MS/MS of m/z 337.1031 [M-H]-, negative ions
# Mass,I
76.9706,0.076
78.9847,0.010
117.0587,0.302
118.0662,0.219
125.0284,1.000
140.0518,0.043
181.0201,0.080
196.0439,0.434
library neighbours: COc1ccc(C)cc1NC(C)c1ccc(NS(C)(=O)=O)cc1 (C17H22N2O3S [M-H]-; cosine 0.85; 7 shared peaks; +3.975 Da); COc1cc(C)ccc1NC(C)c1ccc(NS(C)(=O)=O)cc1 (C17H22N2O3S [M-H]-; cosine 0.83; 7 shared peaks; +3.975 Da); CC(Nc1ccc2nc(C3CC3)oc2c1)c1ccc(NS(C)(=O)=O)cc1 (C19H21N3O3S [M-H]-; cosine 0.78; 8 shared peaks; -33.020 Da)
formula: C16H19FN2O3S
fragments: 196.0439 C9H10NO2S-; 140.0518 C7H7FNO-; 118.0662 C8H8N-; 117.0587 C8H7N-; 76.9706 CHO2S-
rdbe: 8
smiles: COc1ccc(F)cc1NC(C)c1ccc(NS(C)(=O)=O)cc1
instrument: Bruker timsTOF Pro 2
collision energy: 40 eV
ccs: 186.0
